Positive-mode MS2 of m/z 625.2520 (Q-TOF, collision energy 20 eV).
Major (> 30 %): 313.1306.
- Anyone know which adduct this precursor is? [2M+H]+
- What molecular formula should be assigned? C16H16N4O3
